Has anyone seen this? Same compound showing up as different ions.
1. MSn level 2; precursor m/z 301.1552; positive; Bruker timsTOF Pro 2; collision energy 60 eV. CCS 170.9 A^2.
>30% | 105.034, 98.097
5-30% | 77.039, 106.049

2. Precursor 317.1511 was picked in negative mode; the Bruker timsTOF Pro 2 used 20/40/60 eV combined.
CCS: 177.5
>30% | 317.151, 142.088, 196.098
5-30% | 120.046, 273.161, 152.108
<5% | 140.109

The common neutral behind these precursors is 318.1585 from 301.1552 as [M+H-H2O]+; 318.1584 from 317.1511 as [M-H]-.
Formula	C17H22N2O4
Fragments	from the [M+H-H2O]+ precursor, 105.034 C7H5O+; 98.097 C6H12N+; 77.039 C6H5+
Smiles	O=C(CCNC(=O)c1ccccc1)NC1(C(=O)O)CCCCC1
